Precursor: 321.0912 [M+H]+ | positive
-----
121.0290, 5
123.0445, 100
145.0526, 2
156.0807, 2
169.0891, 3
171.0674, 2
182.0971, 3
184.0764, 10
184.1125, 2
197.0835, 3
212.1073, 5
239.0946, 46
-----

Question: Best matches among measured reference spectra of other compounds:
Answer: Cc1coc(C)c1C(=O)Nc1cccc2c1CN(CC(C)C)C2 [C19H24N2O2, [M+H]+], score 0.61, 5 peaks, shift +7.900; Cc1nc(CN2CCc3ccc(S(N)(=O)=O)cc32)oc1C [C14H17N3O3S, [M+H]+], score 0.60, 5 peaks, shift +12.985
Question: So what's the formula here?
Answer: C15H16N2O4S
Question: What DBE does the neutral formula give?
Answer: 9
Question: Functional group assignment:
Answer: amide; sulfonamide; benzene ring; furan
Question: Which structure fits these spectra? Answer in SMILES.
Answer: CCc1ccc(C(=O)N2CCc3ccc(S(N)(=O)=O)cc32)o1
Question: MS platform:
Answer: Bruker timsTOF Pro 2
Question: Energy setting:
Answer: 40 eV
Question: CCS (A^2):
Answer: 176.8
